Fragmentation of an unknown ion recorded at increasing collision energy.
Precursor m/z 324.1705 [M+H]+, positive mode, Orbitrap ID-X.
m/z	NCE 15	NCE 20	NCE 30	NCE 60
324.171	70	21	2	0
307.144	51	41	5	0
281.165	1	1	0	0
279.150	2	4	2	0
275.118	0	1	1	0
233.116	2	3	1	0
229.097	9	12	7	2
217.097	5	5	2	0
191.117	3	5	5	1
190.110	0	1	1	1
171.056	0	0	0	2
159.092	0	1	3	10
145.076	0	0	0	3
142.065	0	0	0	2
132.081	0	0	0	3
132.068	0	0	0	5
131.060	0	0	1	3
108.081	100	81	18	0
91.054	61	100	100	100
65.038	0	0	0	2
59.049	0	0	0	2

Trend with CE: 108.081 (C7H10N+) dominant early, 91.054 (C7H7+) dominant late.
Major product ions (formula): 307.144 C19H19N2O2+; 229.097 C13H13N2O2+; 159.092 C10H11N2+; 108.081 C7H10N+; 91.054 C7H7+. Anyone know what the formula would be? C19H21N3O2. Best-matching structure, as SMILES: COCCn1ccc2c(NC(=O)NCc3ccccc3)cccc21. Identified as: 1-benzyl-3-(1-(2-methoxyethyl)-1H-indol-4-yl)urea.
